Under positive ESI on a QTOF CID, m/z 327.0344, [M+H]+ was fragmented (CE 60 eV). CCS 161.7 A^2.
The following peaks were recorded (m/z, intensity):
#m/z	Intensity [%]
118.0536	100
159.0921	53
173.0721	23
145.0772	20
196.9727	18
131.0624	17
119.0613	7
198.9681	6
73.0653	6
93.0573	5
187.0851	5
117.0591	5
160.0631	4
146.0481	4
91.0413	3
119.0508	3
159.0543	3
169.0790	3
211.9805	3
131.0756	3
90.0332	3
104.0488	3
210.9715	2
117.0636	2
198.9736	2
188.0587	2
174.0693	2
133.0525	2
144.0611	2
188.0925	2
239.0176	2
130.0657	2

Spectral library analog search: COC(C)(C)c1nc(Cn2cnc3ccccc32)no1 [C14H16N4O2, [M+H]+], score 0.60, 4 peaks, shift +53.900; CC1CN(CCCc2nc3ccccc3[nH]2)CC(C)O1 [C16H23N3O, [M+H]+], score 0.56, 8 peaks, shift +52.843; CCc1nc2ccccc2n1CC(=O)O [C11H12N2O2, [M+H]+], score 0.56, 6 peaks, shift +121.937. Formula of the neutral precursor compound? C13H15BrN2O3. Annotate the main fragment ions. 173.0721 C10H9N2O+; 159.0921 C10H11N2+; 118.0536 C7H6N2+. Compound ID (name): 6-bromo-4-(2-methoxybutanoyl)-1,2,3,4-tetrahydroquinoxalin-2-one. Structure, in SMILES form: CCC(OC)C(=O)N1CC(=O)Nc2ccc(Br)cc21.
